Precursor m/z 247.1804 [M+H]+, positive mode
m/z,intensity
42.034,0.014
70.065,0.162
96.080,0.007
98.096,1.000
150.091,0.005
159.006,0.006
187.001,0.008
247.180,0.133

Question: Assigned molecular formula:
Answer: C15H22N2O
Question: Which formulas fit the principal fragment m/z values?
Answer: 98.096 C6H12N+, 70.065 C4H8N+
Question: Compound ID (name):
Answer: mepivacaine
Question: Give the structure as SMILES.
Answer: Cc1cccc(C)c1NC(=O)C1CCCCN1C
Question: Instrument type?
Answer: Orbitrap ID-X
Question: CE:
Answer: merged NCE 20/30/60
